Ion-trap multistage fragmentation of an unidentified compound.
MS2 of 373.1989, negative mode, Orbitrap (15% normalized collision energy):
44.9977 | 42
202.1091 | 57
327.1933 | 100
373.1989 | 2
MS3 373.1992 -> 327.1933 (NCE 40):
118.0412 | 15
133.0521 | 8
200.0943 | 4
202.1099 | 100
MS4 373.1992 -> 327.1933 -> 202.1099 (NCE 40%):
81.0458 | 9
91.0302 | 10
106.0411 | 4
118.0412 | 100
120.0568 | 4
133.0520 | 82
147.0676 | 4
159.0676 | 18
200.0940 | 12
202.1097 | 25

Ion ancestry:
C18H25N6O3- -(CH2O2)-> C17H23N6O- -(C7H11NO)-> C10H12N5-
adduct: [M+HCOO]-
formula: C17H24N6O
smiles: CC1CCCC1NC(=O)N1CCC(Nc2ccc3nccn3n2)C1
